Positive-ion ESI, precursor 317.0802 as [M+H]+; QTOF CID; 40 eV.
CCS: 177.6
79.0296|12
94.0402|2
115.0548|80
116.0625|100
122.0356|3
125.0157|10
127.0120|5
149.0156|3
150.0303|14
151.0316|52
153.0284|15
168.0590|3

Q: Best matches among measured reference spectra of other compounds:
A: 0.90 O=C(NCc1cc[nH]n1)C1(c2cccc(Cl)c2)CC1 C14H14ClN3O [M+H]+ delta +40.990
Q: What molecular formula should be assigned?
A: C15H13ClN4O2
Q: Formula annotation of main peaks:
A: 151.0316 C9H8Cl+; 150.0303 C6H4N3O2+; 149.0156 C9H6Cl+; 125.0157 C7H6Cl+; 122.0356 C5H4N3O+; 116.0625 C9H8+; 115.0548 C9H7+; 79.0296 C4H3N2+
Q: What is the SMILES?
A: NC(=O)c1nccnc1C(=O)NC1CC1c1cccc(Cl)c1
